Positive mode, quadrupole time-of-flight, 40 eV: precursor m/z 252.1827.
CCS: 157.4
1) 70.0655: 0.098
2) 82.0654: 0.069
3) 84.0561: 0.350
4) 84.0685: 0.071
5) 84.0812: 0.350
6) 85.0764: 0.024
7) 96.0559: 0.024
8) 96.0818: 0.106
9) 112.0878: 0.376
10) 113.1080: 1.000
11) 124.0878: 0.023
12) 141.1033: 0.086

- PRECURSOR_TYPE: [M+H]+
- Mass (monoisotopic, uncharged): 251.1746
- Assigned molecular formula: C12H21N5O
- Which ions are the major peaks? 113.1080 C6H13N2+, 112.0878 C5H10N3+, 96.0818 C6H10N+, 84.0812 C5H10N+, 84.0561 C3H6N3+
- Predicted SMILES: CCC1C(=O)NCCN1Cc1c(C)nnn1CC
